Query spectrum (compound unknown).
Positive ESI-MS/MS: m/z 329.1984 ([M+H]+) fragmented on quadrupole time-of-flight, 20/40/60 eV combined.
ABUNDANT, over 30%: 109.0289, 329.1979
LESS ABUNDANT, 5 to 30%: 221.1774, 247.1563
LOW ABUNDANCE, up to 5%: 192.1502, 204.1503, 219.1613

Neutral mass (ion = [M+H]+): 329.1984 - 1.0073 = 328.1911 Da.
Formula: C18H24N4O2, +3.6 ppm, RDBE 9 (one of 27 candidates at 10 ppm).
Fragments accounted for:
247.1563 C13H19N4O+, loss of C5H6O
221.1774 C12H21N4+, loss of C6H4O2
109.0289 C6H5O2+, loss of C12H20N4
Fragment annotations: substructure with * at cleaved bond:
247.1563 *C(=O)N1CC(c2nc(C(C)C)n[nH]2)C(C2CC2)C1
221.1774 *N1CC(c2nc(C(C)C)n[nH]2)C(C2CC2)C1
109.0289 *C(=O)c1ccoc1C
What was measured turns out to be Cc1occc1C(=O)N1CC(c2nc(C(C)C)n[nH]2)C(C2CC2)C1, i.e. C18H24N4O2.
